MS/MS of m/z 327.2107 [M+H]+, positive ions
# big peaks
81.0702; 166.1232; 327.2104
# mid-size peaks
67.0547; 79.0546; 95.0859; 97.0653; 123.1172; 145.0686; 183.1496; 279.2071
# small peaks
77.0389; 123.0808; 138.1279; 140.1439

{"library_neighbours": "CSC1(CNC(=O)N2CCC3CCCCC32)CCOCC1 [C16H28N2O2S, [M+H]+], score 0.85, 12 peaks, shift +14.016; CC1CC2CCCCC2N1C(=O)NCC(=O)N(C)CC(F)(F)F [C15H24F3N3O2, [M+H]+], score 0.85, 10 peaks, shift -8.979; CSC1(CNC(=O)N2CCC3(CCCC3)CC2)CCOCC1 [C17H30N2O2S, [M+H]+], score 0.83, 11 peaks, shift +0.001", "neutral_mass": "326.2028", "formula": "C17H30N2O2S", "precursor_ion": "C17H31N2O2S+", "neutral_losses": "CH4S (methanethiol) to 279.2071", "smiles": "CSC1(CNC(=O)N2C(C)CC3CCCCC32)CCOCC1", "instrument": "Bruker timsTOF Pro 2", "collision_energy": "stepped 20/40/60 eV", "ccs": "181.0"}
